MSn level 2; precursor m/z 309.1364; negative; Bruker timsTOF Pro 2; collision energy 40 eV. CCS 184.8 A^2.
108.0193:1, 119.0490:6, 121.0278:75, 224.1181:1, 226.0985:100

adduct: [M-H]-
formula: C17H18N4O2
smiles: c1(CCc2cc(NC(=O)c3cc(C)no3)[nH]n2)ccccc1C
